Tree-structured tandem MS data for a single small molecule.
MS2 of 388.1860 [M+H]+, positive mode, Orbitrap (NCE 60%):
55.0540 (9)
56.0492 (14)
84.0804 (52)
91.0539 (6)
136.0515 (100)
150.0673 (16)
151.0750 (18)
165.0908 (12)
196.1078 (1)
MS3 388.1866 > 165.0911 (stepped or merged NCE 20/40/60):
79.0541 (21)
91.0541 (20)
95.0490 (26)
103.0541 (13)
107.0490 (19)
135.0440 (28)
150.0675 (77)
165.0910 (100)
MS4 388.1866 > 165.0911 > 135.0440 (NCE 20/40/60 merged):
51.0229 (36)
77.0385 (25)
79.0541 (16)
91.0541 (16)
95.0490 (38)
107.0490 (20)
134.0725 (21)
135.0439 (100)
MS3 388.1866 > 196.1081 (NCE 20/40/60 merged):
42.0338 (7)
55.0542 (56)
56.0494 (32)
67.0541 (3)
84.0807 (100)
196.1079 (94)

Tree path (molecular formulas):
C20H26N3O5+ -(C10H13N3O3)-> C10H13O2+ -(C2H6)-> C8H7O2+
C20H26N3O5+ -(C11H12O3)-> C9H14N3O2+
1. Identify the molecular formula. C20H25N3O5
2. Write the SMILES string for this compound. COc1cccc(CCC(=O)N2CCC(n3cc(C(=O)O)cn3)CC2)c1OC
